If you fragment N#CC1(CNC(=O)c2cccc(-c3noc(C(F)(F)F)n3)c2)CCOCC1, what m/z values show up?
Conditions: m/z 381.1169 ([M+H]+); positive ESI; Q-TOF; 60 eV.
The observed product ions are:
high (over 30%)	90.034 [C6H4N+] 116.037 [C7H4N2+] 144.032 241.024 [C10H4F3N2O2+]
mid (5 to 30%)	68.995 [CF3+] 75.023 [C6H3+] 127.030 135.036 158.022 163.031 165.027 193.022
